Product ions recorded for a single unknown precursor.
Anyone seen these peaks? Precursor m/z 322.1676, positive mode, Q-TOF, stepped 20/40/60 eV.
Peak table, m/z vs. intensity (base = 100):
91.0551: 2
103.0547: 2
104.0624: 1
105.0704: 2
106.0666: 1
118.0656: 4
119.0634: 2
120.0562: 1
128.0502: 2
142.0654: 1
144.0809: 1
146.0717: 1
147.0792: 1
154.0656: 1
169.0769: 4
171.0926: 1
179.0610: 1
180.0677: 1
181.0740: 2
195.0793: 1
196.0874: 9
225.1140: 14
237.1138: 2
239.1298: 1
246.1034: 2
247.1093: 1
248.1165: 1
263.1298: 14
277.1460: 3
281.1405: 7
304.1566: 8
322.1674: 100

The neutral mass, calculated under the [M+H]+ assumption, is 322.1676 - 1.0073 = 321.1603 Da.
We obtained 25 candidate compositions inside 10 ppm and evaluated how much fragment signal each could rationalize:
C18H19N5O +4.2 ppm, 89%
C10H20F5N5O +4.7 ppm, 64%
C10H23N7O3S +6.3 ppm, 75%
Of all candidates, C18H19N5O explains the product ions best (+4.2 ppm, RDBE 12).
Top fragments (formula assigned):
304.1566 C18H18N5+, loss of water (H2O)
281.1405 C16H17N4O+, loss of C2H3N
263.1298 C16H15N4+, loss of C2H5NO
225.1140 C13H13N4+, loss of C5H7NO
196.0874 C12H10N3+, loss of C6H10N2O
118.0656 C8H8N+, loss of C10H12N4O
Which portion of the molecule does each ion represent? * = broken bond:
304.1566 *C1(CC#N)CCN(c2nccc(N3Cc4ccccc4C3)n2)C1
281.1405 *C1(O)CCN(c2nccc(N3Cc4ccccc4C3)n2)C1
263.1298 *C1(*)CCN(c2nccc(N3Cc4ccccc4C3)n2)C1
196.0874 *c1nccc(N2Cc3ccccc3C2)n1
Record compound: 2-{1-[4-(2,3-dihydro-1H-isoindol-2-yl)pyrimidin-2-yl]-3-hydroxypyrrolidin-3-yl}acetonitrile [C18H19N5O] N#CCC1(O)CCN(c2nccc(N3Cc4ccccc4C3)n2)C1
